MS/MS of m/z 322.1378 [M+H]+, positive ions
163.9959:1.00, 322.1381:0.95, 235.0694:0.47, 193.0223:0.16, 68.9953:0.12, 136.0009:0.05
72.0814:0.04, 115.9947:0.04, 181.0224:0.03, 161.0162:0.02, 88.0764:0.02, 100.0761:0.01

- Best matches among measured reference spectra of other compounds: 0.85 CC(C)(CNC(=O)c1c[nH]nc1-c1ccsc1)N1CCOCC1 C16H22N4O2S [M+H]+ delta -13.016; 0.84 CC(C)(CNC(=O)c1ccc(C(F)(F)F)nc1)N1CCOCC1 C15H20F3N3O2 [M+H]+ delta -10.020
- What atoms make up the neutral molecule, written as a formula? C13H18F3N3O3
- Losses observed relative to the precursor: C4H9NO (morpholine) to 235.0694
- Substructures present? amide, tertiary amine, morpholine, trifluoromethyl
- Give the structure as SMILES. CC(CNC(=O)c1conc1C(F)(F)F)CN1CCOCC1
- Instrument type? Bruker timsTOF Pro 2
- Collision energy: stepped 20/40/60 eV
- Collision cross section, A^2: 165.3
